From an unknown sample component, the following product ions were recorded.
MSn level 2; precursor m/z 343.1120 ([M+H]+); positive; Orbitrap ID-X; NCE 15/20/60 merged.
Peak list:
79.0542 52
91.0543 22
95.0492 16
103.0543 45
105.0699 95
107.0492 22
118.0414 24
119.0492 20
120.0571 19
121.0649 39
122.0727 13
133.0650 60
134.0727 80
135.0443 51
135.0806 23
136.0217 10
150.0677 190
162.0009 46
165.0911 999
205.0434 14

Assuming [M+H]+, subtracting the adduct gives 343.1120 - 1.0073 = 342.1047 Da for the neutral.
formula_candidates=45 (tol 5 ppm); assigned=C18H18N2O3S; error=+2.7 ppm; rdbe=11
Fragment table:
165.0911 C10H13O2+, loss of C8H6N2OS
162.0009 C8H4NOS+, loss of C10H15NO2
150.0677 C9H10O2+, loss of C9H9N2OS
135.0443 C8H7O2+, loss of C10H12N2OS
134.0727 C9H10O+, loss of C9H9N2O2S
133.0650 C9H9O+, loss of C9H10N2O2S
105.0699 C8H9+, loss of C10H10N2O3S
103.0543 C8H7+, loss of C10H12N2O3S
79.0542 C6H7+, loss of C12H12N2O3S
Assign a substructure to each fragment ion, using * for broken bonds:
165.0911 *C(C)c1ccc(OC)c(OC)c1
162.0009 *C(=O)c1ccc2ncsc2c1
135.0443 *c1ccc(OC)c(OC)c1
The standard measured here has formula C18H18N2O3S and structure COc1ccc(C(C)NC(=O)c2ccc3ncsc3c2)cc1OC.
